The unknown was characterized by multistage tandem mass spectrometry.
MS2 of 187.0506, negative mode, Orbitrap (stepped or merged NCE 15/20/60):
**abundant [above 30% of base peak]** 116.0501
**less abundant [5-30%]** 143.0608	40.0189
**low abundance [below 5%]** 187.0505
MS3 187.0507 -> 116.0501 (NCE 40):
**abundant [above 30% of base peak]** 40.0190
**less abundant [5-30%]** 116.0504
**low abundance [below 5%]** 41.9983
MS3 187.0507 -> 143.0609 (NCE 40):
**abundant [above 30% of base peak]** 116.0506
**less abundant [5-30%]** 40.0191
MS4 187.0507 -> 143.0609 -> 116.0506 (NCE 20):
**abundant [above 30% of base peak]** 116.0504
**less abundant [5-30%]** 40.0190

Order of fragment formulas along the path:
C10H7N2O2- -(CO2)-> C9H7N2- -(CHN)-> C8H6N-
Adduct: [M-H]-
Formula: C10H8N2O2
Name: 2-(1H-pyrazol-1-yl)benzoic acid
Smiles: n1cccn1-c1ccccc1C(=O)O
